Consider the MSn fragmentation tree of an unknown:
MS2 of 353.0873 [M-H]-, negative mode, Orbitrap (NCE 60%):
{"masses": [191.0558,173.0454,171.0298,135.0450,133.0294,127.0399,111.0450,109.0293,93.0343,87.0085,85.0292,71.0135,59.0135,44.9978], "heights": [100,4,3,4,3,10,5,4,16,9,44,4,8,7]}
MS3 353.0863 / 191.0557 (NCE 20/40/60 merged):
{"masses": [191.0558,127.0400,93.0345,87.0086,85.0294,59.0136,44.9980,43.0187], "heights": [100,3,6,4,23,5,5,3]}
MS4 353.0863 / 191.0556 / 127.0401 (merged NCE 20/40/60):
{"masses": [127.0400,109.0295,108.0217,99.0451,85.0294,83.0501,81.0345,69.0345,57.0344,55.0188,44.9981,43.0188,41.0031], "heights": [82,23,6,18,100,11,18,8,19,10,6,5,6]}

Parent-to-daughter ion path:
C16H17O9-, minus C9H6O3 gives C7H11O6-, minus CH4O3 gives C6H7O3-
What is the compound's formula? C16H18O9. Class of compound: Alcohols and polyols. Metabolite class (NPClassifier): Shikimates and Phenylpropanoids; Phenylpropanoids (C6-C3). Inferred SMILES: O=C(C=Cc1ccc(O)c(O)c1)OC1CC(O)(C(=O)O)CC(O)C1O.
